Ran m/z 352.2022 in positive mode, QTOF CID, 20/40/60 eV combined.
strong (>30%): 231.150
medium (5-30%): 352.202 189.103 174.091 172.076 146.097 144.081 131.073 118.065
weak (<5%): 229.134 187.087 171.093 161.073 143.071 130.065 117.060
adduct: [M+H]+
formula: C21H25N3O2
precursor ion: C21H26N3O2+
smiles: CC(C)NC(=O)c1cccc2c1CCCN2CC(=O)Nc1ccccc1
